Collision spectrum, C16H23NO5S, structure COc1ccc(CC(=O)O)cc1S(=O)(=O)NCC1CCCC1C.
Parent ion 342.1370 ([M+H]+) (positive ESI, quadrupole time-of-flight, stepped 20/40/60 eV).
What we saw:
mz	77.039	79.054	89.039	91.055	97.102	107.049	119.049	135.044	181.050	229.017	231.015	246.044
Rel. Int.	14	17	11	18	20	11	7	10	8	100	7	8
